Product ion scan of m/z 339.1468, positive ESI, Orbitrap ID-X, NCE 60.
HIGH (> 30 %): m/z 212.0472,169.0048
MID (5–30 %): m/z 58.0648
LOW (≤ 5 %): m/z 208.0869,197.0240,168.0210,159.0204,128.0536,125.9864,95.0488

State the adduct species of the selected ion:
[M+H]+
neutral_monoisotopic_mass:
338.1397
What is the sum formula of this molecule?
C17H23ClN2O3
Give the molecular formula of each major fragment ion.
212.0472 C10H11ClNO2+; 169.0048 C8H6ClO2+; 58.0648 C3H8N+
Deduced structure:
CCN1CCC2(CC1)OCCN2C(=O)c1ccc(OC)c(Cl)c1
